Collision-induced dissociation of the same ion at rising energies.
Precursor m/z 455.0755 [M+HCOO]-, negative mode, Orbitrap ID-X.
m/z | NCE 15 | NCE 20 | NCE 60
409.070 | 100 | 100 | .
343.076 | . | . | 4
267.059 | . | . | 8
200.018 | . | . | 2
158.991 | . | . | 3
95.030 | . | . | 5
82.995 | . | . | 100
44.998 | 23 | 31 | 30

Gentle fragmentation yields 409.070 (C18H18FN2O4S2-) as the main ion, while stronger fragmentation makes 82.995 (C4H3S-) the main ion.
Molecular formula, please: C18H19FN2O4S2
Translate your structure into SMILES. COc1ccc(F)cc1S(=O)(=O)N1CC2CC1CC2NC(=O)c1cccs1
